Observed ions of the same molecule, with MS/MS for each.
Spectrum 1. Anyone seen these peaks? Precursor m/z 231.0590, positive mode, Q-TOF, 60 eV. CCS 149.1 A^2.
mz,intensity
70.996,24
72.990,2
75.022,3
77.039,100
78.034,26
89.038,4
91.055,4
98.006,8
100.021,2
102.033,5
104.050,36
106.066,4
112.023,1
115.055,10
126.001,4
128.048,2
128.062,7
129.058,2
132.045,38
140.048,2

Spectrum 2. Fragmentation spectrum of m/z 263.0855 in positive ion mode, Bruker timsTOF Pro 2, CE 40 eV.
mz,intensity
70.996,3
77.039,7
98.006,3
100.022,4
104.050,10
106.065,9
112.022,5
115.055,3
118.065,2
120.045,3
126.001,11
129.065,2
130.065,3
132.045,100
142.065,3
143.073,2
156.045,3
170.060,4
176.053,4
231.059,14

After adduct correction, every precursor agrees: 262.0779 from 231.0590 as [M+H-CH3OH]+; 262.0782 from 263.0855 as [M+H]+.
What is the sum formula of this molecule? C13H14N2O2S
Note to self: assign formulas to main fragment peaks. from the [M+H-CH3OH]+ precursor, 132.045 C8H6NO+, 104.050 C7H6N+, 102.033 C7H4N+, 98.006 C4H4NS+, 77.039 C6H5+
Please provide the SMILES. COCc1ccccc1NC(=O)c1scnc1C
